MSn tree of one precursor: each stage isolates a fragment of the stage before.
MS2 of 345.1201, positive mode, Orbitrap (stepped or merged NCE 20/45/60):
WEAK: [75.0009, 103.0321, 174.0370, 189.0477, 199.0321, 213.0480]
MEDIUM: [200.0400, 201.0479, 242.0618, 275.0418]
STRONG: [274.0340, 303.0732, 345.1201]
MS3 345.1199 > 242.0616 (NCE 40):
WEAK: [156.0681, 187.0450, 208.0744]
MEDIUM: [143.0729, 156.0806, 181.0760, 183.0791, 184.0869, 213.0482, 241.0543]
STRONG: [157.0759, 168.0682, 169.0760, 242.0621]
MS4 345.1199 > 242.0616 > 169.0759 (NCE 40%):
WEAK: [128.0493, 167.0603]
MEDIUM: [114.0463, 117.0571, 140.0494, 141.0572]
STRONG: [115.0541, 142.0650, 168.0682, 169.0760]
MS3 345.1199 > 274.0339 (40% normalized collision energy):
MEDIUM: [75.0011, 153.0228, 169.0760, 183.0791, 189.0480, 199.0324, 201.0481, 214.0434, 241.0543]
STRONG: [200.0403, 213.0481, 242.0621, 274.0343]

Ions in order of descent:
C17H21N4S2+ -(C5H11S)-> C12H10N4S+
C17H21N4S2+ -(C5H11)-> C12H10N4S2+
Ion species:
[M+H]+
Empirical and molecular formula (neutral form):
C17H20N4S2
Predicted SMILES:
CCn1c(SC(C)C)nnc1-c1cc(-c2ccccc2)sc1N
